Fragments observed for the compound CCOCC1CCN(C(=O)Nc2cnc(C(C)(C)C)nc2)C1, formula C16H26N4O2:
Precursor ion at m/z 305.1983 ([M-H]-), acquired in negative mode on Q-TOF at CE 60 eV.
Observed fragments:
above 30% of base peak at m/z 160.052.
5-30% at m/z 162.068,150.103,289.167.
below 5% at m/z 134.073,178.097,163.076,161.060,91.019,174.068.
